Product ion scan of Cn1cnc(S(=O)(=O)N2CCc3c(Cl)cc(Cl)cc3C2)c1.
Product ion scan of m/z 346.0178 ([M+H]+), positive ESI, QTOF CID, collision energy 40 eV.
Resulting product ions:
intense [30-100%]: 81.0456, 82.0531, 83.0611, 174.0339, 200.0036, 346.0188
moderate [5-30%]: 146.0153, 147.0233, 164.0265, 165.0345, 166.0424
Collision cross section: 173.0
